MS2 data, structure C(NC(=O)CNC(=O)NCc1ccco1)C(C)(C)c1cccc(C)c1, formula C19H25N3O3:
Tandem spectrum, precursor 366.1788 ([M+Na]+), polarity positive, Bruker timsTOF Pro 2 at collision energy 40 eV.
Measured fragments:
abundant (> 30 %) | 269.126 [C14H18N2NaO2+] / 366.180 [C19H25N3NaO3+]
less abundant (5–30 %) | 206.140 / 243.149
low abundance (≤ 5 %) | 120.043 [C5H7NNaO+] / 147.116 / 170.118 / 183.011 / 186.012 / 305.162
CCS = 270.3
